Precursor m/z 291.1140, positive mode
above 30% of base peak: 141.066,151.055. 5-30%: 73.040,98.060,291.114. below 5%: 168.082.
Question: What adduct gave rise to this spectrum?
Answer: [M+H]+
Question: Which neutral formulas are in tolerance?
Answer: C15H15FN2O3 (+0.2 ppm), C7H17ClF2N6O2 (-0.8 ppm), C11H14N8S (+1.8 ppm), C11H19F4O2P (+2.9 ppm); 20 CHNOPSFCl formulas within 5 ppm
Question: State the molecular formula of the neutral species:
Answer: C15H15FN2O3
Question: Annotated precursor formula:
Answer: C15H16FN2O3+
Question: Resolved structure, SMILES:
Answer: O=C(NCc1ccoc1)NC1CCOc2ccc(F)cc21
Question: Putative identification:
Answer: 1-(6-fluoro-3,4-dihydro-2H-1-benzopyran-4-yl)-3-[(furan-3-yl)methyl]urea
Question: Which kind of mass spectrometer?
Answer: Orbitrap ID-X
Question: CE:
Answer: 15% (normalized)
